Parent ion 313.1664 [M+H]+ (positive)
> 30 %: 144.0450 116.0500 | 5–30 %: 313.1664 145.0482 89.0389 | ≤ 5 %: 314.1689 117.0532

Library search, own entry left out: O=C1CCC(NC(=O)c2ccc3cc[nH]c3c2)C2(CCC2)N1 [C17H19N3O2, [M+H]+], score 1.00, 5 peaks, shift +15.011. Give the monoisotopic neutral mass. 312.1586. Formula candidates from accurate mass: C17H20N4O2 (+1.6 ppm), C12H20F4N4O (+5.8 ppm), C10H17FN10O (+6.5 ppm), C13H26ClFN2O3 (-7.9 ppm), C14H24N4O2S (-9.2 ppm); 30 CHNOPSFCl formulas within 10 ppm. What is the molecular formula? C17H20N4O2. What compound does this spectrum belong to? 1-[1-(1H-indole-5-carbonyl)piperidin-3-yl]imidazolidin-2-one. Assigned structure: O=C(c1ccc2[nH]ccc2c1)N1CCCC(N2CCNC2=O)C1. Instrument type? Bruker timsTOF Pro 2. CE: 20/40/60 eV combined. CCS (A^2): 171.7.
